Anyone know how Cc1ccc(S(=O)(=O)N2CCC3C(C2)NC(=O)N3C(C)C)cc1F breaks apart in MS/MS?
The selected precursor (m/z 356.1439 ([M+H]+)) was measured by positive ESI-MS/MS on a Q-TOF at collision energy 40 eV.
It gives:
[80.050, 5], [82.066, 12] <C5H8N+>, [96.045, 6], [97.077, 5] <C5H9N2+>, [98.048, 3] <C4H6N2O+>, [109.046, 71] <C7H6F+>, [111.057, 4], [123.056, 8], [124.064, 4], [125.072, 5], [137.052, 11], [173.007, 100] <C7H6FO2S+>, [228.050, 3] <C10H11FNO2S+>, [254.065, 45] <C12H13FNO2S+>, [297.071, 53] <C13H14FN2O3S+>, [314.098, 51] <C13H17FN3O3S+>
